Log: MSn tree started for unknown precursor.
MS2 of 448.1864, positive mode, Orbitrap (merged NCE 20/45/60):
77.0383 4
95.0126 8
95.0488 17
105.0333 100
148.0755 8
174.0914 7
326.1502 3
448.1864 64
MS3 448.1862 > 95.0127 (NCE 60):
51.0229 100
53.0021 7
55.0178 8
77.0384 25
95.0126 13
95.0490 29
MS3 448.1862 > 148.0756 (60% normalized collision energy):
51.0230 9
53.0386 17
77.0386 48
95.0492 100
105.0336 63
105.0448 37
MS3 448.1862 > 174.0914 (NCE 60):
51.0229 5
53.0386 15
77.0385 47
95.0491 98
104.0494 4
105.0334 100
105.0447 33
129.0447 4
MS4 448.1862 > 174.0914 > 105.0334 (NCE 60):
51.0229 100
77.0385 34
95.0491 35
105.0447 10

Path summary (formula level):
C25H26N3O5+ -(C20H23N3O3)-> C5H3O2+
C25H26N3O5+ -(C16H16N2O4)-> C9H10NO+
C25H26N3O5+ -(C14H14N2O4)-> C11H12NO+ -(C4H7N)-> C7H5O+
Q: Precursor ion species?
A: [M+H]+
Q: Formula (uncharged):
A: C25H25N3O5
Q: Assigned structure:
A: c1(C(=O)Nc2cc(C(=O)OCC)ccc2N2CCN(C(=O)c3ccccc3)CC2)ccco1
